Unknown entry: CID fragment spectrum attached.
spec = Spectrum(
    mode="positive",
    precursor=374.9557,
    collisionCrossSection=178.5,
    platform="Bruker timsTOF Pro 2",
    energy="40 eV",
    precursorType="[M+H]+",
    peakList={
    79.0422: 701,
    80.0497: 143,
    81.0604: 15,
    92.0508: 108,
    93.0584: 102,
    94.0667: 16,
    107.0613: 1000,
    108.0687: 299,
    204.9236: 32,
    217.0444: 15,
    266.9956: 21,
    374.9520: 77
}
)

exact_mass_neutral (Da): 373.9491. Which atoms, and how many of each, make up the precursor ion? C13H13BrClN2O2S+. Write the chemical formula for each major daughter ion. 108.0687 C6H8N2+; 80.0497 C5H6N+; 79.0422 C5H5N+. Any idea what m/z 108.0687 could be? C6H8N2+. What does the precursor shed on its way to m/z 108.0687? C7H5BrClO2S. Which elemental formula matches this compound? C13H12BrClN2O2S. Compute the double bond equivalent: 8. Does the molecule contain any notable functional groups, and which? sulfonamide; benzene ring; pyridine; aryl chloride; aryl bromide. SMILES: Cc1cc(Br)c(S(=O)(=O)NCc2cccnc2)cc1Cl.
